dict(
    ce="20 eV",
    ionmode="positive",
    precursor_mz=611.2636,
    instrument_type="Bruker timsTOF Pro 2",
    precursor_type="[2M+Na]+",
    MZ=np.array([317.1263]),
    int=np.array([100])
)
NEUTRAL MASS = 294.1368
FORMULA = C18H18N2O2
RDBE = 11
